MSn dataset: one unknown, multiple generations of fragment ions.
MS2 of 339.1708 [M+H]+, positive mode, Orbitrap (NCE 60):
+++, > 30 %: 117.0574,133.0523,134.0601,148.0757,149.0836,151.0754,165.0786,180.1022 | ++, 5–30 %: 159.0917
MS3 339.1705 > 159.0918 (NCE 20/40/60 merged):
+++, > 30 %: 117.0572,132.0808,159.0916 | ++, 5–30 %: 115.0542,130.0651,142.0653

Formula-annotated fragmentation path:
C20H23N2O3+ -(C10H12O3)-> C10H11N2+
Q: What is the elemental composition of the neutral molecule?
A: C20H22N2O3
Q: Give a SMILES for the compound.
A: COc1cccc(C(CNC(C)=O)c2c[nH]c3ccccc23)c1OC
